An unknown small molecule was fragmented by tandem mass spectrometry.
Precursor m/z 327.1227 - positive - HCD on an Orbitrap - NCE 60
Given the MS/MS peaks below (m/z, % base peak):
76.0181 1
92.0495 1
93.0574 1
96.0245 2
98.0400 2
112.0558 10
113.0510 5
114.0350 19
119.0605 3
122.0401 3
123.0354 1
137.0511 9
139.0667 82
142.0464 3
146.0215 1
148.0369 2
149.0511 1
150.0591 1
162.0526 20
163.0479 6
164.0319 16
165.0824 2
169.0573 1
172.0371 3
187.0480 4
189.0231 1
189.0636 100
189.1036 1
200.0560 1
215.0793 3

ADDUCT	[M+H]+
FORMULA	C15H14F4N4
SMILES	Fc1ccc(N2CCN(c3ccc(C(F)(F)F)cn3)CC2)nc1
